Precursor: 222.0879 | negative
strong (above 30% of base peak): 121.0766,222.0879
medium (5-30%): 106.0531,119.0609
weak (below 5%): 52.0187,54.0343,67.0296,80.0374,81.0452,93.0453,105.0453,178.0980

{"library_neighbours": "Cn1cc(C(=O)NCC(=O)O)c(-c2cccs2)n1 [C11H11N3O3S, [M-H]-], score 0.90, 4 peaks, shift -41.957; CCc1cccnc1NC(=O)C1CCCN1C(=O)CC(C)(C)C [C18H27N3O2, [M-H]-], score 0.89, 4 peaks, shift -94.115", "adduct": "[M-H]-", "formula": "C10H13N3O3", "smiles": "C(=O)(O)C1CC(=O)N(C)C1c1ccnn1C", "name": "1-methyl-2-(1-methyl-1H-pyrazol-5-yl)-5-oxopyrrolidine-3-carboxylic acid", "instrument": "Orbitrap ID-X", "collision_energy": "merged NCE 20/30/60"}
